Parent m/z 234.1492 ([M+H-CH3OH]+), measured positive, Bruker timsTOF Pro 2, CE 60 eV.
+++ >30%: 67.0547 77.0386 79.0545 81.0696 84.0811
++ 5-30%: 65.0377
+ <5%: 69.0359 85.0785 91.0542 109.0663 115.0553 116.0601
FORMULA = C15H23NO3
SMILES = COC(=O)CC1(NC(=O)CC2C=CCC2)CCCC1
NAME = methyl 2-{1-[2-(cyclopent-2-en-1-yl)acetamido]cyclopentyl}acetate
